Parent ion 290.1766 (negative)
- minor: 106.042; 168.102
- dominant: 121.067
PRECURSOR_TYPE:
[M-H]-
Formula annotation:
C17H25NO3
Parent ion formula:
C17H24NO3-
What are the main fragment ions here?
121.067 C8H9O-
Elucidated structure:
Cc1cc(C)cc(OCCCN2CCCC(C(=O)O)C2)c1
Which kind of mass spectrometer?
Bruker timsTOF Pro 2
Which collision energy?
40 eV
CCS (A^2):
173.9
